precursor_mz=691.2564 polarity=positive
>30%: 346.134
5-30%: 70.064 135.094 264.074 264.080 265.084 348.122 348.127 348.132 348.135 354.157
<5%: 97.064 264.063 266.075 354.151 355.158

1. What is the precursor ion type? [2M+H]+
2. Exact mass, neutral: 345.1244
3. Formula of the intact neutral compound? C18H20ClN3O2
4. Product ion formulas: 264.080 C14H15ClNO2+; 70.064 C4H8N+
5. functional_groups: amide; benzene ring; pyrrolidine; pyrazole; aryl chloride
6. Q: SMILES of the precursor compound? Cn1cc(C2CCCN2C(=O)C2COc3ccc(Cl)cc3C2)cn1
7. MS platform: Bruker timsTOF Pro 2
8. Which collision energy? 40 eV
